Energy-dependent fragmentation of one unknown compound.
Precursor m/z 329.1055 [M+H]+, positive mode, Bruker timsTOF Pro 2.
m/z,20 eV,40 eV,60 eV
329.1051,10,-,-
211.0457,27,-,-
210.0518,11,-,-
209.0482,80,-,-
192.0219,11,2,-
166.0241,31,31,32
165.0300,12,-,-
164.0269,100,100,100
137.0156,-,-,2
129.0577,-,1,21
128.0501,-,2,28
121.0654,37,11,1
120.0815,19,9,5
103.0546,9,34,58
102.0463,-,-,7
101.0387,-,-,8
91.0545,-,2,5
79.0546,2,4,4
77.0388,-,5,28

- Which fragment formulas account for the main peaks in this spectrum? 209.0482 C10H10ClN2O+; 192.0219 C10H7ClNO+; 164.0269 C9H7ClN+; 129.0577 C9H7N+; 128.0501 C9H6N+; 121.0654 C8H9O+; 120.0815 C8H10N+; 103.0546 C8H7+
- Best-fit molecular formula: C18H17ClN2O2
- Compound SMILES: O=C(Cc1c[nH]c2ccc(Cl)cc12)NC(CO)c1ccccc1
- Chemical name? 2-(5-chloro-1H-indol-3-yl)-N-(2-hydroxy-1-phenylethyl)acetamide
